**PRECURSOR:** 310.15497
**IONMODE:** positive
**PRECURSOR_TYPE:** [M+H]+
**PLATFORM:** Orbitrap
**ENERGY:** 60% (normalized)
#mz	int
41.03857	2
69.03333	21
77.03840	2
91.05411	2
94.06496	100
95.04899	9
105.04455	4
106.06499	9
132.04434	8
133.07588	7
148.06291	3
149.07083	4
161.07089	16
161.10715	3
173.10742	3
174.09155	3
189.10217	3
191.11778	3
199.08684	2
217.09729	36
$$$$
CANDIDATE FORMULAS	C18H19N3O2 (-0.1 ppm), C8H17F2N9O2 (+1.2 ppm), C11H19N9S (-2.3 ppm), C13H22F3N3S (-3.1 ppm), C15H20FN3O3 (-3.8 ppm); 14 CHNOPSFCl formulas within 5 ppm
FORMULA	C18H19N3O2
FRAGMENTS	217.09729 C12H13N2O2+, 161.07089 C9H9N2O+, 106.06499 C7H8N+, 94.06496 C6H8N+, 69.03333 C4H5O+
GROUPS	lactam, urea, benzene ring
SMILES	Cc1ccc(NC(=O)Nc2ccccc2)cc1N1CCCC1=O
